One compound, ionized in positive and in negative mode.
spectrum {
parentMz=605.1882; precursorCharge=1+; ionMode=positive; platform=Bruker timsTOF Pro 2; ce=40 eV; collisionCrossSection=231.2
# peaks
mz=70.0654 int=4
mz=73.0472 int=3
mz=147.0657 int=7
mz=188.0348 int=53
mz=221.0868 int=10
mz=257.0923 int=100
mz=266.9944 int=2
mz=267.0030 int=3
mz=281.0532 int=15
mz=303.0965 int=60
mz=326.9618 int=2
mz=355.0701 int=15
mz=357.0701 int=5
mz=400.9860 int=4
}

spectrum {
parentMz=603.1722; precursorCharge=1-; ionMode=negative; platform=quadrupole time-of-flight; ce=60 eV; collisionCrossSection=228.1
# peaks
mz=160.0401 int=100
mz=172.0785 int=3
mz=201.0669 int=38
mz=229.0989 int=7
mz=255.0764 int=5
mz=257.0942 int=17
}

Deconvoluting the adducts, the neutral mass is 302.0905 from 605.1882 as [2M+H]+, 302.0897 from 603.1722 as [2M-H]-.
- What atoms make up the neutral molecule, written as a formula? C15H14N2O5
- What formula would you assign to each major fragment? from the [2M-H]- precursor, 257.0942 C14H13N2O3-; 255.0764 C14H11N2O3-; 229.0989 C13H13N2O2-; 201.0669 C11H9N2O2-; 160.0401 C9H6NO2-
- In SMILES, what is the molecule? CN1C(=O)c2ccc(C(=O)N3CCCC3C(=O)O)cc2C1=O
- So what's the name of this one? (2S)-1-(2-methyl-1,3-dioxo-2,3-dihydro-1H-isoindole-5-carbonyl)pyrrolidine-2-carboxylic acid
